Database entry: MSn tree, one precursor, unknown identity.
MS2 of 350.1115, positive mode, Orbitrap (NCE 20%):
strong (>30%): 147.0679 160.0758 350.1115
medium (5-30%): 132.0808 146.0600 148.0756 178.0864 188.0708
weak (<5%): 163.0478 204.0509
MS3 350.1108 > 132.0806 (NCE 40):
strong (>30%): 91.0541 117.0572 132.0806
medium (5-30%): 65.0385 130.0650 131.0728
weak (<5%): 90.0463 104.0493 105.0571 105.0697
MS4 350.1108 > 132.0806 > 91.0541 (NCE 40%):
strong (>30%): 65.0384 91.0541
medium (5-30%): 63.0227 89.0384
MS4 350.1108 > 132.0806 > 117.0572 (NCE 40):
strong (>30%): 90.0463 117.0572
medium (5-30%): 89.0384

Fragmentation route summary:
C17H15F3N3O2+ -(C8H5F3N2O2)-> C9H10N+ -(C2H3N)-> C7H7+
C17H15F3N3O2+ -(C8H5F3N2O2)-> C9H10N+ -(CH3)-> C8H7N+
1. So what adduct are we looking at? [M+H]+
2. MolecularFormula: C17H14F3N3O2
3. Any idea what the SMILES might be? c12cccc(OCC(=O)Nc3ccc(C(F)(F)F)nc3)c1ccn2C
4. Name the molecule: EiM08-38345
